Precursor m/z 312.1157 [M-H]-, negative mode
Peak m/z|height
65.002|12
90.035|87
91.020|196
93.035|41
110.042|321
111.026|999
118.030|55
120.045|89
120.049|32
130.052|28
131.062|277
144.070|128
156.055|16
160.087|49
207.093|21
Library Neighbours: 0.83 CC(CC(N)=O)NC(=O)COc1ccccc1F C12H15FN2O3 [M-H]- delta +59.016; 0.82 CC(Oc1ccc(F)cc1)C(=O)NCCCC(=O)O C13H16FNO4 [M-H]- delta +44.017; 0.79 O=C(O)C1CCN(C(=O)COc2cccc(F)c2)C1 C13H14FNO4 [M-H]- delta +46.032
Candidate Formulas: C11H24ClN3O3S (+0.9 ppm), C17H16FN3O2 (+1.0 ppm), C10H24N3O4PS (+1.5 ppm), C20H15N3O (+4.7 ppm); 35 CHNOPSFCl formulas within 10 ppm
Formula: C17H16FN3O2
Precursor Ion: C17H15FN3O2-
Smiles: N(Cc1nc2cc(C)ccc2[nH]1)C(=O)COc1ccccc1F
Instrument: Bruker timsTOF Pro 2
Collision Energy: 60 eV
Ccs: 174.8
